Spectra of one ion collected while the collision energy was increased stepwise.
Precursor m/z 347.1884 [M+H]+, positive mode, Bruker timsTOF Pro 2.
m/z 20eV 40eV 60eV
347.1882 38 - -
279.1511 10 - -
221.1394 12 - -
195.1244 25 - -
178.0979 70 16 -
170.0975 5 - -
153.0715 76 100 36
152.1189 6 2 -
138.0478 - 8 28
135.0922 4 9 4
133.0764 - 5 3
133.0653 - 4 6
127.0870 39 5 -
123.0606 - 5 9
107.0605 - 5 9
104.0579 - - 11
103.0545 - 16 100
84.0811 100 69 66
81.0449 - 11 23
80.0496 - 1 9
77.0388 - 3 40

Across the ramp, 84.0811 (C5H10N+) is the base peak at the low end and 103.0545 (C8H7+) at the high end.
Formula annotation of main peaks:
221.1394 C11H17N4O+, 195.1244 C9H15N4O+, 178.0979 C9H12N3O+, 153.0715 C9H10FO+, 127.0870 C6H11N2O+, 103.0545 C8H7+, 84.0811 C5H10N+, 81.0449 C4H5N2+
Assigned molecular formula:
C18H23FN4O2
Any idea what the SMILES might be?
COc1cccc(F)c1C(C)NC(=O)N1CCCCC1c1cn[nH]c1
